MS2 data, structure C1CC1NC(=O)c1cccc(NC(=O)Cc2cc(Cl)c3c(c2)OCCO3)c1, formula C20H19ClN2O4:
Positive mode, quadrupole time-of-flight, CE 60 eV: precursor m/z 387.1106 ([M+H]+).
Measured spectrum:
91.054 (3) "C7H7+"; 92.050 (3) "C6H6N+"; 146.024 (3) "C8H4NO2+"; 154.066 (6); 155.027 (7) "C8H8ClO+"; 155.074 (7); 157.006 (7) "C7H6ClO2+"; 165.012 (4) "C9H6ClO+"; 167.073 (3); 182.060 (7); 183.022 (100) "C9H8ClO2+"; 183.069 (16); 210.055 (3); 211.068 (5); 238.087 (8) "C15H12NO2+"; 239.095 (5)
